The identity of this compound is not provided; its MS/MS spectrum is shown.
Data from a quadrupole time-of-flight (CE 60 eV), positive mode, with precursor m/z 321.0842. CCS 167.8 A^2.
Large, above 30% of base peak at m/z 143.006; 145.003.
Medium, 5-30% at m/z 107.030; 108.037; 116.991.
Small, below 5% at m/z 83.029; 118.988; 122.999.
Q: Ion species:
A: [M+H]+
Q: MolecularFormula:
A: C13H18ClFN2O2S
Q: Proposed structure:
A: CCS(=O)(=O)N1CCN(Cc2ccc(F)cc2Cl)CC1
Q: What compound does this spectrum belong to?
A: 1-[(2-chloro-4-fluorophenyl)methyl]-4-(ethanesulfonyl)piperazine
